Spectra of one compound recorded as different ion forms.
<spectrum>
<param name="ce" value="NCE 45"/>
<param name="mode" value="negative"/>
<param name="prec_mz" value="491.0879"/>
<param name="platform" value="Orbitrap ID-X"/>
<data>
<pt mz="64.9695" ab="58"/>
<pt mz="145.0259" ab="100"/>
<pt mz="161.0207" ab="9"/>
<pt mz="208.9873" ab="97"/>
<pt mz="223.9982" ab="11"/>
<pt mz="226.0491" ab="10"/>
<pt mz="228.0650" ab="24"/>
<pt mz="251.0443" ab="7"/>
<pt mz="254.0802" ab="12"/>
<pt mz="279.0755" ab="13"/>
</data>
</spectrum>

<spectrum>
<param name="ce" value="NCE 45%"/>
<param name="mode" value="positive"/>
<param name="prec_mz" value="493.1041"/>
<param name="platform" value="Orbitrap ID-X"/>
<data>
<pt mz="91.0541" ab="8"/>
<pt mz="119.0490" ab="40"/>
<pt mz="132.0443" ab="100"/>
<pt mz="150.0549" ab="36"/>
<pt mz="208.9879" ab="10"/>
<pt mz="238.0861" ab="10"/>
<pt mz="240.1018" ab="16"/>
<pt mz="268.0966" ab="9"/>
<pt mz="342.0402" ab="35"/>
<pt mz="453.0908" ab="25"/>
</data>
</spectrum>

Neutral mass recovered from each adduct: 492.0952 from 491.0879 as [M-H]-, 492.0968 from 493.1041 as [M+H]+.
Q: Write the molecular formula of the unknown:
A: C23H19F3N2O5S
Q: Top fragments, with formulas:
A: from the [M+H]+ precursor, 453.0908 C23H18FN2O5S+; 342.0402 C15H11F3NO3S+; 150.0549 C8H8NO2+; 132.0443 C8H6NO+; 119.0490 C8H7O+
Q: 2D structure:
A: O=C(Nc1ccc2c(c1)OCCO2)c1ccc(CNS(=O)(=O)c2cccc(C(F)(F)F)c2)cc1
